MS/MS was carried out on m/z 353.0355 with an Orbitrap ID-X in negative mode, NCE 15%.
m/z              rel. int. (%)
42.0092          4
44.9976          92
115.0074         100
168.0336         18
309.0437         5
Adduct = [M+HCOO]-
Precursor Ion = C9H9N10O2S2-
Formula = C8H8N10S2
Smiles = Cn1nnnc1Sc1ccc(Sc2nnnn2C)nn1
